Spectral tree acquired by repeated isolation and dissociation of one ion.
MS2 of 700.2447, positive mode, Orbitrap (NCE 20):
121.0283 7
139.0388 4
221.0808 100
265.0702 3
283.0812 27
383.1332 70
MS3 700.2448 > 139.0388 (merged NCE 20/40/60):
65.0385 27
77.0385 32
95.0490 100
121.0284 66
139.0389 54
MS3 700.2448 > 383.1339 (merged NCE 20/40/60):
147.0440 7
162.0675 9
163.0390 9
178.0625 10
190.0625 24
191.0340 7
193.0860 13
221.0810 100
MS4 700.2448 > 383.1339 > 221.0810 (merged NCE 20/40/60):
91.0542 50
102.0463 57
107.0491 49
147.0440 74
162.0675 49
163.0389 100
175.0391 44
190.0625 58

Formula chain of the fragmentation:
C31H42NO17+ -(C24H35NO14)-> C7H7O3+
C31H42NO17+ -(C13H19NO8)-> C18H23O9+ -(C6H10O5)-> C12H13O4+
Ion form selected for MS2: [M+NH4]+
What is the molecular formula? C31H38O17
Superclass/class: Phenylpropanoids and polyketides > Cinnamic acids and derivatives > Hydroxycinnamic acids and derivatives
2D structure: COc1cc(C=CC(=O)OC2C(O)C(CO)OC2(CO)OC2OC(COC(=O)c3ccc(O)cc3)C(O)C(O)C2O)cc(OC)c1OC
Can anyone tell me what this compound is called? Tenuifoliside A
Known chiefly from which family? Polygalaceae
